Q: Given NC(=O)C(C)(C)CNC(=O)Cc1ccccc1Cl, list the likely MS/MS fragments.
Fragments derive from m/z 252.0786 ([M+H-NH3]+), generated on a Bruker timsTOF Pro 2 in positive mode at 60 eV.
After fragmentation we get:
strong (>30%): 89.039 125.016
medium (5-30%): 90.047 99.000
weak (<5%): 63.024 72.080
